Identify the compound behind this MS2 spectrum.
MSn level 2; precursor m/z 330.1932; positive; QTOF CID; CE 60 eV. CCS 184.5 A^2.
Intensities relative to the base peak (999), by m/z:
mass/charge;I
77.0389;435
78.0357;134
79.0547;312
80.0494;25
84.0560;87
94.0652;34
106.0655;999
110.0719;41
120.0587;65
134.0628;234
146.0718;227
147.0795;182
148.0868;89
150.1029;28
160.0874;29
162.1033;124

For [M+H]+ the neutral molecule weighs 330.1932 - 1.0073 = 329.1859.
Against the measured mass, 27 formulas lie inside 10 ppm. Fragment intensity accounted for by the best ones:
C14H24FN5O3 -1.2 ppm, 92%
C17H23N5O2 +2.3 ppm, 93%
C15H28N3O3P -2.7 ppm, 92%
C14H27N5O2S -8.0 ppm, 85%
C12H21F2N9 -8.7 ppm, 89%
Since C17H23N5O2 explains more fragment intensity than any rival, it was chosen (+2.3 ppm, RDBE 9).
Breaking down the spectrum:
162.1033 C9H12N3+, loss of C8H12N2O2
146.0718 C8H8N3+, loss of C9H16N2O2
134.0628 C8H8NO+, loss of C9H16N4O
106.0655 C7H8N+, loss of C10H16N4O2
79.0547 C6H7+, loss of C11H17N5O2
78.0357 C5H4N+, loss of C12H20N4O2
77.0389 C6H5+, loss of C11H19N5O2
Which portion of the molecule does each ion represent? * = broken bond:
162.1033 *CC1CC(c2nncn2C)CC1*
146.0718 *C1CC(c2nncn2C)CC1*
134.0628 *C(=O)c1cncc(CC)c1
106.0655 *c1cncc(CC)c1
Annotated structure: 5-ethyl-N-{[(1R,2R,4S)-2-hydroxy-4-(4-methyl-4H-1,2,4-triazol-3-yl)cyclopentyl]methyl}pyridine-3-carboxamide (C17H23N5O2), CCc1cncc(C(=O)NCC2CC(c3nncn3C)CC2O)c1
